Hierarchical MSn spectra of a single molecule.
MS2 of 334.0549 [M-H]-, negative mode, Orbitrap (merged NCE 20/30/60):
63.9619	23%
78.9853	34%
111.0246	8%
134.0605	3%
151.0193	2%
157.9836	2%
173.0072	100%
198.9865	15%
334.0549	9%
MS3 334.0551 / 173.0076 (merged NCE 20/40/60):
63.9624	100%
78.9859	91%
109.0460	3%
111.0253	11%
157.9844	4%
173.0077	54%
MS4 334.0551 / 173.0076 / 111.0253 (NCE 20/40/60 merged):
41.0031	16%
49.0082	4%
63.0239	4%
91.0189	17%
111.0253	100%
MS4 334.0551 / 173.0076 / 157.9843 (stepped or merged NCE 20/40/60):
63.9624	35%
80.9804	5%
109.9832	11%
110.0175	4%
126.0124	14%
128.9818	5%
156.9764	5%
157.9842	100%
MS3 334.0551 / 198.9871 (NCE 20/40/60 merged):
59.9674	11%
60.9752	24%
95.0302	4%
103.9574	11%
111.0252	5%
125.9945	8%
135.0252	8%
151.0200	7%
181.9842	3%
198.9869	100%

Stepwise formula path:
C16H13FNO4S-, minus C9H7NO2 gives C7H6FO2S-, minus CH2OS gives C6H4FO-
C16H13FNO4S-, minus C9H7NO2 gives C7H6FO2S-, minus CH3 gives C6H3FO2S-
C16H13FNO4S-, minus C8H9NO gives C8H4FO3S-
Question: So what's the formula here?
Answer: C16H14FNO4S
Question: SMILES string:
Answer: c1(C(C)=O)cccc(NC(=O)CS(=O)(=O)c2ccc(F)cc2)c1
